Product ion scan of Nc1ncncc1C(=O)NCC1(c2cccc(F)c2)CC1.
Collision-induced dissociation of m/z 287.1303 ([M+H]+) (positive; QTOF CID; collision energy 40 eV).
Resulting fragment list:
s [>30%]: [149.077, 122.035, 121.047, 109.045]
m [5-30%]: [166.104, 150.054, 147.061, 139.062, 134.053, 129.070, 101.039, 95.025]
Ion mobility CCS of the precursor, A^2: 168.3
